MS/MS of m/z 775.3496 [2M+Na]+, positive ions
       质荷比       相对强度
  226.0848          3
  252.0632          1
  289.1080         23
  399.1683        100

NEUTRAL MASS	376.1787
FORMULA	C23H24N2O3
FRAGMENTS	399.1683 C23H24N2NaO3+
SMILES	Cc1noc(C)c1COc1ccccc1C(=O)NCC1(c2ccccc2)CC1
INSTRUMENT	Bruker timsTOF Pro 2
COLLISION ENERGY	stepped 20/40/60 eV
CCS	274.3
